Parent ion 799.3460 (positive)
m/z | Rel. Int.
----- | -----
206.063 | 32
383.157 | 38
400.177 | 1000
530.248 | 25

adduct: [2M+H]+
neutral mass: 399.1695
formula: C23H21N5O2
instrument: Bruker timsTOF Pro 2
collision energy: 20 eV
ccs: 271.1
